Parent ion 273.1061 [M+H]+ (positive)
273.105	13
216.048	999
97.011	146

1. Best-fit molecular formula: C15H16N2OS
2. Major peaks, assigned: 216.048 C12H10NOS+; 97.011 C5H5S+
3. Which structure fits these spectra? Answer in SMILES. O=C(NC1CC1)c1ccc(NCc2cccs2)cc1
4. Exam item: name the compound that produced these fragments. N-cyclopropyl-4-{[(thiophen-2-yl)methyl]amino}benzamide
5. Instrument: Bruker timsTOF Pro 2
6. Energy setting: 20 eV
7. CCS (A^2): 236.0
